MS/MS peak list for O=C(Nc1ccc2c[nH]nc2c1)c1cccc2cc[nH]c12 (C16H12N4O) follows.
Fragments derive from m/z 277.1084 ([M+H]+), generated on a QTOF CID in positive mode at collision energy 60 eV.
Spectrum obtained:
m/z                   Relative intensity    Ion
116.050               100                   C8H6N+
89.039                41
134.071               28                    C7H8N3+
117.047               27                    C7H5N2+
107.061               24
80.050                21
90.034                14
144.046               7                     C9H6NO+
133.064               6
